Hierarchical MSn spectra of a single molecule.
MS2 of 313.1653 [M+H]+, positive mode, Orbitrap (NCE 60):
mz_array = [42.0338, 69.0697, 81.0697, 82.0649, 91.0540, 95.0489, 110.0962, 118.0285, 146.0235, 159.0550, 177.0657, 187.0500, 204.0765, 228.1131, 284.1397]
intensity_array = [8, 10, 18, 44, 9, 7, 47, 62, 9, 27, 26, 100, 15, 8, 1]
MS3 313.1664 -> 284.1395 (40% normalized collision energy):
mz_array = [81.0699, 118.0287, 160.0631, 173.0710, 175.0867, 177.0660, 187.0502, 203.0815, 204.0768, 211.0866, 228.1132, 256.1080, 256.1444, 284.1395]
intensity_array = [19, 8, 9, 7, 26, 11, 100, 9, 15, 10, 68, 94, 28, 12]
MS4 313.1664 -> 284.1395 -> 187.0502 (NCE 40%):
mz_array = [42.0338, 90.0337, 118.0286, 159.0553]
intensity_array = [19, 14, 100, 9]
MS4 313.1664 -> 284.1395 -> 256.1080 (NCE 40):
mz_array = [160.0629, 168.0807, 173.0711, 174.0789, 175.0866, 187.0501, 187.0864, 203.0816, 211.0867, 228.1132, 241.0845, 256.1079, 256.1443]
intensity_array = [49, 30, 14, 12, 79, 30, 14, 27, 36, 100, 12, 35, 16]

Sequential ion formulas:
C17H21N4O2+ -(CH3N)-> C16H18N3O2+ -(C6H11N)-> C10H7N2O2+
C17H21N4O2+ -(CH3N)-> C16H18N3O2+ -(C2H4)-> C14H14N3O2+
1. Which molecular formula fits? C17H20N4O2
2. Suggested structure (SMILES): Cc1nc2cc(C(=O)NC3CCNC34CCC4)ccc2c(=O)[nH]1
